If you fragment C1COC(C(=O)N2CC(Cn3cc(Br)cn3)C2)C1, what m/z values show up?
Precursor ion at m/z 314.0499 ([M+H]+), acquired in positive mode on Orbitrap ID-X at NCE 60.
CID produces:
41.0384 6 C3H5+
43.0540 7 C3H7+
70.0648 3 C4H8N+
71.0487 100 C4H7O+
119.0600 3 C7H7N2+
158.9548 4 C4H4BrN2+
198.9862 5 C7H8BrN2+
